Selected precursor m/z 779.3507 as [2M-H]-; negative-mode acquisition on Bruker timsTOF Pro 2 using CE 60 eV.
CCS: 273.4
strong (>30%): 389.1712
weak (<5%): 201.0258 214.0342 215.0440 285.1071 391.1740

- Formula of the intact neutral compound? C19H21F3N6
- Substructures: tertiary amine; benzene ring; pyrrolidine; imidazole; pyrimidine; trifluoromethyl
- Structure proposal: FC(F)(F)c1nc(NCC2CCN(CCc3ccccc3)C2)c2nc[nH]c2n1
- What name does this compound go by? N-{[1-(2-phenylethyl)pyrrolidin-3-yl]methyl}-2-(trifluoromethyl)-9H-purin-6-amine
